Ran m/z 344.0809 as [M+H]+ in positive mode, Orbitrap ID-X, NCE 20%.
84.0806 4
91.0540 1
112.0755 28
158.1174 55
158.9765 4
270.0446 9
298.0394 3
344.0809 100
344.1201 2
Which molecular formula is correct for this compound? C16H19Cl2NO3. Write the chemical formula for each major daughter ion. 270.0446 C13H14Cl2NO+; 158.1174 C8H16NO2+; 112.0755 C6H10NO+. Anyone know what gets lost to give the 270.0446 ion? C3H6O2. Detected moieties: ester, amide, benzene ring, piperidine, aryl chloride. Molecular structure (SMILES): CCOC(=O)C1CCN(C(=O)Cc2ccc(Cl)c(Cl)c2)CC1.
